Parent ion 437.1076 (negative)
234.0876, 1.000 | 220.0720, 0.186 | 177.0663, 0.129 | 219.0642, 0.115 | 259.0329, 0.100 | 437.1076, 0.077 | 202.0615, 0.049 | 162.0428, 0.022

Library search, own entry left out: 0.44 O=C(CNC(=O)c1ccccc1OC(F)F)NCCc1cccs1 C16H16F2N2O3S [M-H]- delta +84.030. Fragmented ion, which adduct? [M-H]-. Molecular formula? C19H17F3N4O5. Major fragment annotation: 234.0876 C11H12N3O3-; 220.0720 C10H10N3O3-; 202.0615 C10H8N3O2-. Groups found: amide, methoxy, benzene ring, pyridine, pyrimidine, trifluoromethyl. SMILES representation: COc1c(C)cnc2c1c(=O)n(CC(=O)Nc1ccc(OC(F)(F)F)cc1)c(=O)n2C. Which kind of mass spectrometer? Orbitrap ID-X. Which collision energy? 30% (normalized).
